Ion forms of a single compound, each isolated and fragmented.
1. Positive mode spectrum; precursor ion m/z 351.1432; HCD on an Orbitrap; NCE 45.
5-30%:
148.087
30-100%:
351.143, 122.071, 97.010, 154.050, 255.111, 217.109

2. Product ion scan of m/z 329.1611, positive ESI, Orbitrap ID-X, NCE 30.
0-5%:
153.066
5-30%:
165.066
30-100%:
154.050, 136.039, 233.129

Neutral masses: 328.1540 from 351.1432 as [M+Na]+, 328.1538 from 329.1611 as [M+H]+.
FORMULA	C17H20N4O3
FRAGMENTS	from the [M+H]+ precursor, 233.129 C13H17N2O2+, 165.066 C8H9N2O2+, 153.066 C7H9N2O2+, 136.039 C7H6NO2+
SMILES	Cn1cccc(C(=O)N2CCC(COc3ncccn3)CC2)c1=O
